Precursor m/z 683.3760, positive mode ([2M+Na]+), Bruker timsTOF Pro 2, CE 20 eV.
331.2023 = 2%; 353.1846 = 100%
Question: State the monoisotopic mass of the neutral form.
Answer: 330.1943
Question: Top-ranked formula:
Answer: C19H26N2O3
Question: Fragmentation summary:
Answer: 353.1846 C19H26N2NaO3+
